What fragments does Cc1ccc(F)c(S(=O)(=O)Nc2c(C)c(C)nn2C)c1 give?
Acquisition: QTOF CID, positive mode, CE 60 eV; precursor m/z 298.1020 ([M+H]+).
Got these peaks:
(66.034,3)
(80.050,7) <C5H6N+>
(83.061,26)
(95.061,3)
(97.077,15) <C5H9N2+>
(107.061,11)
(124.088,100)
Ion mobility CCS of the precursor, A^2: 163.4
